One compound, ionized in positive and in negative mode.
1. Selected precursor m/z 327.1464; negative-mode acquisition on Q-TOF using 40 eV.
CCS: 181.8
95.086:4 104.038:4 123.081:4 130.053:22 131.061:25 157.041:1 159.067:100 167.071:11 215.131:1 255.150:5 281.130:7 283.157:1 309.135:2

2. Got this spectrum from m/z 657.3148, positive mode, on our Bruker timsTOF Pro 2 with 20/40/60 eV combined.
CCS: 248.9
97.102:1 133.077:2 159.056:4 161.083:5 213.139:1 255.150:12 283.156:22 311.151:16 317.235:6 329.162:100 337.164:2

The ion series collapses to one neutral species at 328.1537 from 327.1464 as [M-H]-; 328.1538 from 657.3148 as [2M+H]+.
1. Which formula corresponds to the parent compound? C17H20N4O3
2. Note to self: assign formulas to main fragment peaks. from the [2M+H]+ precursor, 329.162 C17H21N4O3+; 311.151 C17H19N4O2+; 283.156 C16H19N4O+; 161.083 C8H9N4+
3. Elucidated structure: c1(NC(=O)CC2(C(=O)O)CCCCC2)cccc(-n2ccnn2)c1
4. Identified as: 1-({[3-(1H-1,2,3-triazol-1-yl)phenyl]carbamoyl}methyl)cyclohexane-1-carboxylic acid
